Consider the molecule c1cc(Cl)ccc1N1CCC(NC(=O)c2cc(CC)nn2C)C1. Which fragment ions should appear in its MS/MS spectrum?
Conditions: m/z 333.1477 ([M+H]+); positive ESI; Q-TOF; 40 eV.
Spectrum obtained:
(137.071 100) <C7H9N2O+>
(180.058 15) <C10H11ClN+>
(111.092 9) <C6H11N2+>
(138.011 5) <C7H5ClN+>
(140.027 4) <C7H7ClN+>
(178.042 3) <C10H9ClN+>
(223.063 3) <C11H12ClN2O+>
(83.061 3) <C4H7N2+>
